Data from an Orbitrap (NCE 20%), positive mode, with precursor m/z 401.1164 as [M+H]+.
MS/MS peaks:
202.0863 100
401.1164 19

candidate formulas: C12H21F5N2O5S (0.0 ppm), C20H20N2O5S (-0.4 ppm), C15H27Cl2N2O4P (+1.4 ppm), C14H22ClF5O5 (+3.8 ppm), C21H22ClN2O2P (-4.0 ppm); 102 CHNOPSFCl formulas within 5 ppm
formula: C20H20N2O5S
precursor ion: C20H21N2O5S+
fragments: 202.0863 C12H12NO2+
smiles: COc1ccc(-c2nc(CCNC(=O)c3cccc(S(C)(=O)=O)c3)co2)cc1
